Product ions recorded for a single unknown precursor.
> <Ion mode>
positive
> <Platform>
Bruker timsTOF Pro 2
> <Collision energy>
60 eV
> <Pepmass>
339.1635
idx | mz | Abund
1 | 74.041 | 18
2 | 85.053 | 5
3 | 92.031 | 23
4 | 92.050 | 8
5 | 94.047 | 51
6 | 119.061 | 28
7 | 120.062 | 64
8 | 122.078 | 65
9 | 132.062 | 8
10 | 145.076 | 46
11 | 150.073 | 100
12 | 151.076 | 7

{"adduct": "[M+H]+", "formula": "C16H20F2N4O2", "smiles": "C1OCCN(CC(F)F)C1C(=O)NCc1cn2cccc(C)c2n1"}
